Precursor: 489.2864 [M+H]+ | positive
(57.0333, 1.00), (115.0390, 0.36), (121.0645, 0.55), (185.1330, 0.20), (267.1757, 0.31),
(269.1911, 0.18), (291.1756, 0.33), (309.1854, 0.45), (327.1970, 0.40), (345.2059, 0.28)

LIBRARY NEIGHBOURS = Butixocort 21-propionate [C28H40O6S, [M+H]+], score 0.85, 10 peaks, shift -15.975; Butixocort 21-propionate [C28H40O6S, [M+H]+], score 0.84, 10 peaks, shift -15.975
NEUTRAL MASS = 488.2774
CANDIDATE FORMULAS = C28H40O7 (+3.5 ppm), C23H47Cl2FN2OS (+4.3 ppm), C18H44N6O5S2 (-4.8 ppm); 76 CHNOPSFCl formulas within 5 ppm
FORMULA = C28H40O7
INSTRUMENT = Orbitrap ID-X
COLLISION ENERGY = NCE 30
